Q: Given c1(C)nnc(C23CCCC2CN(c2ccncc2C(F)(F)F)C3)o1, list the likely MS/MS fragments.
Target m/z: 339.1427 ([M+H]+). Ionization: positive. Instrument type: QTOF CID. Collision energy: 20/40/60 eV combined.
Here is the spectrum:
strong (>30%): 339.144
medium (5-30%): 143.042 147.030 163.049 175.049 298.117
weak (<5%): 148.037 155.043 162.041 255.111 256.070 282.122
CCS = 175.2
